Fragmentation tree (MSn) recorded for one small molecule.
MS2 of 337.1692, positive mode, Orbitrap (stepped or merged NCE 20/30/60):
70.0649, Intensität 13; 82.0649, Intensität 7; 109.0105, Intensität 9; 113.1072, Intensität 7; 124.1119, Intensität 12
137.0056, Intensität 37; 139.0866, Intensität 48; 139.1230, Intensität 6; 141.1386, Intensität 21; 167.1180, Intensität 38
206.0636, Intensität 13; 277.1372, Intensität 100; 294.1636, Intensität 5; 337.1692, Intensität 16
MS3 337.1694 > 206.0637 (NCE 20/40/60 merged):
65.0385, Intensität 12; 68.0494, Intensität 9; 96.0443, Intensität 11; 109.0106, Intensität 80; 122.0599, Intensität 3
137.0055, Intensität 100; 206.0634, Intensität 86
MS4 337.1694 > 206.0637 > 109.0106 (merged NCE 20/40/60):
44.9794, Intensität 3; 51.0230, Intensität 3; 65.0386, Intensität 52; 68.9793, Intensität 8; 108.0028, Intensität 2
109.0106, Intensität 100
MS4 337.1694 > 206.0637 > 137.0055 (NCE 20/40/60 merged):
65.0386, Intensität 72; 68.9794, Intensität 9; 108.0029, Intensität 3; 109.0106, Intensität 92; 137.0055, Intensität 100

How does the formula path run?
C16H25N4O2S+ -(C5H13N3O)-> C11H12NOS+ -(C5H7NO)-> C6H5S+
C16H25N4O2S+ -(C5H13N3O)-> C11H12NOS+ -(C4H7N)-> C7H5OS+
{"adduct": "[M+H]+", "formula": "C16H24N4O2S", "smiles": "NC(=O)NC(CC(=O)N1CCC(N2CCCC2)C1)c1cccs1"}
